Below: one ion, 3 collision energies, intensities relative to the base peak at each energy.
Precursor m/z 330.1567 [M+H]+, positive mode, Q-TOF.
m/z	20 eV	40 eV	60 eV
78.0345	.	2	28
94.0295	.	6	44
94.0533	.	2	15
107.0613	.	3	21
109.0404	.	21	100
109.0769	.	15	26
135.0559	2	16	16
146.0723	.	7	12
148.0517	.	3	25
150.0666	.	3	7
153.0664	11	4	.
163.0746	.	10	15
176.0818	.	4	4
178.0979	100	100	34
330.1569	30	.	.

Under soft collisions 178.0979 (C9H12N3O+) leads; under hard collisions 109.0404 (C5H5N2O+) leads.
1. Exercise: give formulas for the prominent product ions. 178.0979 C9H12N3O+, 153.0664 C7H9N2O2+, 148.0517 C7H6N3O+, 146.0723 C8H8N3+, 135.0559 C7H7N2O+, 109.0769 C6H9N2+, 109.0404 C5H5N2O+, 107.0613 C6H7N2+
2. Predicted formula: C16H19N5O3
3. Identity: 4-{[1-(4-methoxypyrimidin-2-yl)pyrrolidin-3-yl]oxy}-N-methylpyridine-2-carboxamide
4. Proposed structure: CNC(=O)c1cc(OC2CCN(c3nccc(OC)n3)C2)ccn1
